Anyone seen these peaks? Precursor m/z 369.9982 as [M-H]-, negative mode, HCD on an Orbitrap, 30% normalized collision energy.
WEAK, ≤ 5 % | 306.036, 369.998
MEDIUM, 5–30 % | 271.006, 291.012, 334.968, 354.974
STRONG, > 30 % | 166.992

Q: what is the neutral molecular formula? C13H7F6NO3S. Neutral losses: CH3 (a methyl radical) to 354.974. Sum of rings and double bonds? 8. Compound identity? Batabulin. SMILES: COc1ccc(NS(=O)(=O)c2c(F)c(F)c(F)c(F)c2F)cc1F.
